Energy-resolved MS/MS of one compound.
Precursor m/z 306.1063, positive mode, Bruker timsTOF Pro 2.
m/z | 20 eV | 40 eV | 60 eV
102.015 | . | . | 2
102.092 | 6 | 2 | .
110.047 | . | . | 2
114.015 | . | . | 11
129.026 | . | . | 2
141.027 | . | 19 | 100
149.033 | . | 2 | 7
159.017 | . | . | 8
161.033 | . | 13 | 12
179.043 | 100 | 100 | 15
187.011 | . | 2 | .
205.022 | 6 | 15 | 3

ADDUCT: [M+H]+
FRAGMENTS: 205.022 C7H4F3N2O2+; 179.043 C6H6F3N2O+; 161.033 C6H4F3N2+; 114.015 C5H2F2N+
FORMULA: C12H14F3N3O3
SMILES: O=C(NCC1CCOC1)Nc1cc(C(F)(F)F)c[nH]c1=O
